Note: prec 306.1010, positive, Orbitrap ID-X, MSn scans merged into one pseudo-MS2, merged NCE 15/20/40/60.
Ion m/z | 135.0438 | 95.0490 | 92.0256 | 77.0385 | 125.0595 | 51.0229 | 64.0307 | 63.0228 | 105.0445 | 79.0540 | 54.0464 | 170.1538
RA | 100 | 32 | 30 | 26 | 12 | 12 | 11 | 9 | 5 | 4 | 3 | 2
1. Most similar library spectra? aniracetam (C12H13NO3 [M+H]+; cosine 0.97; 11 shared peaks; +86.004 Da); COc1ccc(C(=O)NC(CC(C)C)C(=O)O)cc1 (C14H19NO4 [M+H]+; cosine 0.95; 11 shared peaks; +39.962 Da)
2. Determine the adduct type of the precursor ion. [M+H]+
3. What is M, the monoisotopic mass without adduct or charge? 305.0946
4. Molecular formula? C13H15N5O2S
5. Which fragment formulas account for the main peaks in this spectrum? 135.0438 C8H7O2+; 95.0490 C6H7O+; 92.0256 C6H4O+; 79.0540 C6H7+; 77.0385 C6H5+; 64.0307 C5H4+; 63.0228 C5H3+
6. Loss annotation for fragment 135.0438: C5H9N5S
7. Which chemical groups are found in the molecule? amide, methoxy, thioether, benzene ring
8. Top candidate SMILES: COc1ccc(C(=O)N2CCSCC2c2nn[nH]n2)cc1
9. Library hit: 4-(4-methoxybenzoyl)-3-(1H-1,2,3,4-tetrazol-5-yl)thiomorpholine
